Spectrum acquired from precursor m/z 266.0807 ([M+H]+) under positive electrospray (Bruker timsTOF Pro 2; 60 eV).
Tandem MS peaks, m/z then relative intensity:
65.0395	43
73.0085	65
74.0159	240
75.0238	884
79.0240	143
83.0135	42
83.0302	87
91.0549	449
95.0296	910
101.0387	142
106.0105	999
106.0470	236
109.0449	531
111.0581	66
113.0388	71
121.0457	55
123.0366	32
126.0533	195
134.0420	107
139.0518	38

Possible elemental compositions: C8H13ClFN5O2 (-2.9 ppm), C11H11F4NO2 (+3.1 ppm), C10H17Cl2N3O (-5.4 ppm), C9H16FN3OS2 (+5.8 ppm), C8H12FN3O6 (+9.1 ppm); 25 CHNOPSFCl formulas within 10 ppm. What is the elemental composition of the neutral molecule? C11H11F4NO2. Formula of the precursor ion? C11H12F4NO2+. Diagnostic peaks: 109.0449 = fluorobenzyl. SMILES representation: c1ccc(OC(C)C(=O)NCC(F)(F)F)c(F)c1.
